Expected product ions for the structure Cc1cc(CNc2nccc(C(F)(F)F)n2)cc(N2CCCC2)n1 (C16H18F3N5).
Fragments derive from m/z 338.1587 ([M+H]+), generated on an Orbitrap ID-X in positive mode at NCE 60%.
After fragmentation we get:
70.0648 0.12 <C4H8N+>
106.0649 0.26
121.0758 0.14
133.0758 0.09
134.0837 0.15
147.0916 0.38
148.0993 0.16
163.1231 0.19 <C10H15N2+>
173.1073 0.11 <C11H13N2+>
174.1153 0.20
175.1231 0.19 <C11H15N2+>
176.1310 1.00
240.0748 0.09
296.1130 0.23 <C13H13F3N5+>
336.1447 0.22
338.1603 0.10 <C16H19F3N5+>
